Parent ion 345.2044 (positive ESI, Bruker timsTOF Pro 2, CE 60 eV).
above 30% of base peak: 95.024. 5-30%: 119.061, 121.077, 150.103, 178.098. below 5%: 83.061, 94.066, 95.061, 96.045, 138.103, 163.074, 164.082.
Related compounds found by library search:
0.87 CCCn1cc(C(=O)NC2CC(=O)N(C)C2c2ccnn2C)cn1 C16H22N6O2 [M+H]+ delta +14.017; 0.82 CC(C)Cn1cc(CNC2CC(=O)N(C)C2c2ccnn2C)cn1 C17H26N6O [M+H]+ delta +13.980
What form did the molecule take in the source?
[M+H]+
Uncharged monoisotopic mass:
344.1961
What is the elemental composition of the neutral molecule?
C17H24N6O2
Formula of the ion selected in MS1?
C17H25N6O2+
Annotated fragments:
178.098 C9H12N3O+; 150.103 C8H12N3+; 121.077 C7H9N2+; 119.061 C7H7N2+; 95.024 C4H3N2O+
Determine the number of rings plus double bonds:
9
Name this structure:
1-tert-butyl-N-[(2R,3R)-1-methyl-2-(1-methyl-1H-pyrazol-5-yl)-5-oxopyrrolidin-3-yl]-1H-pyrazole-4-carboxamide
Canonical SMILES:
c1(C(=O)NC2CC(=O)N(C)C2c2ccnn2C)cnn(C(C)(C)C)c1
